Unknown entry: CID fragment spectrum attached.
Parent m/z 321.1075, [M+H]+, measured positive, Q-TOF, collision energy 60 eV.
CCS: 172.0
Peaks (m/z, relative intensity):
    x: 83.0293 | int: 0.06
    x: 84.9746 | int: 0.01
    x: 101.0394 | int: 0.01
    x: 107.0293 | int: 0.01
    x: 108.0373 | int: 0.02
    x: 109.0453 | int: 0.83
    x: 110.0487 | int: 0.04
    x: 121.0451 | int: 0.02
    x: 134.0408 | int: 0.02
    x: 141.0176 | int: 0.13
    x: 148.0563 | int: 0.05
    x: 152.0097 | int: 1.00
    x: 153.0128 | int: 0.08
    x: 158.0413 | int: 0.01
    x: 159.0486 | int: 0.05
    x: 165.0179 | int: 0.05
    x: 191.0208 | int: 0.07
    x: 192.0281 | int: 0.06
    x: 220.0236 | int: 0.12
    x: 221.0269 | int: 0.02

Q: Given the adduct [M+H]+, what is the neutral mass? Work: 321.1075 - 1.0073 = 320.1002 Da.
formula_candidates=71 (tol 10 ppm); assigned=C16H17FN2O2S; error=+2.3 ppm; rdbe=9
Annotated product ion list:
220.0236 C11H7FNOS+, loss of C5H11NO
192.0281 C10H7FNS+, loss of C6H11NO2
191.0208 C10H6FNS+, loss of C6H12NO2
109.0453 C7H6F+, loss of C9H12N2O2S; fluorobenzyl
Structural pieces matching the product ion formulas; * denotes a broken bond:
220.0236 *C(=O)c1csc(Cc2ccccc2F)n1
192.0281 *c1csc(Cc2ccccc2F)n1
191.0208 *c1csc(Cc2ccccc2F)n1
109.0453 *Cc1ccccc1F
Correct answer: C1(COC)CCN1C(=O)c1csc(Cc2ccccc2F)n1 with formula C16H17FN2O2S
